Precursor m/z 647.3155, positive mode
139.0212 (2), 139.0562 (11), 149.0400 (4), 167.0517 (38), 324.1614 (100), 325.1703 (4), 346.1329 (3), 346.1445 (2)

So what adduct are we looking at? [2M+H]+. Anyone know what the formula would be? C17H22FNO4. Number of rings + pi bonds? 7. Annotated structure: C(=O)(O)CCC1CCCN(C(=O)c2cccc(F)c2OCC)C1. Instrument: Bruker timsTOF Pro 2. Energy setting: stepped 20/40/60 eV. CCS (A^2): 233.3.
